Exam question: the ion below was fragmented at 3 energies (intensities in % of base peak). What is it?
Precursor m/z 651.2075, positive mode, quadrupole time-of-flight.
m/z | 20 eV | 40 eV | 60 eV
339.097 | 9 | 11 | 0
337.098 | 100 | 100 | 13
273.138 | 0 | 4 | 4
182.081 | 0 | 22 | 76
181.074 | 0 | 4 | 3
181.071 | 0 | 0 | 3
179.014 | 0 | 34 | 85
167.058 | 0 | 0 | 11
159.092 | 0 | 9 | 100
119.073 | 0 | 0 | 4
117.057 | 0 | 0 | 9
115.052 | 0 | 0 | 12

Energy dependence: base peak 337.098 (C17H18N2NaO2S+) at low CE -> 159.092 (C10H11N2+) at high CE.
What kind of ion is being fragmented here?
[2M+Na]+
Fragmentation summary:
337.098 C17H18N2NaO2S+, 179.014 C7H8NaO2S+, 167.058 C9H8N2Na+, 159.092 C10H11N2+
Suggest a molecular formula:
C17H18N2O2S
Proposed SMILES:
c1ccccc1CS(=O)(=O)N(CC)c1ccc2[nH]ccc2c1
